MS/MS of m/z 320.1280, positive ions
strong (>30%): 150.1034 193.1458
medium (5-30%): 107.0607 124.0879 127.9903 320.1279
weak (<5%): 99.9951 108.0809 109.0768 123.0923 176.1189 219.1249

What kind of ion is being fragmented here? [M+H]+. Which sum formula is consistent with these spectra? C15H18ClN5O. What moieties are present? amide; piperazine; pyrimidine; aryl chloride. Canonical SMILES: Cc1cc(C)nc(N2CCN(C(=O)c3cc(Cl)c[nH]3)CC2)n1. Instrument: Bruker timsTOF Pro 2. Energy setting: 20/40/60 eV combined. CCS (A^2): 176.8.
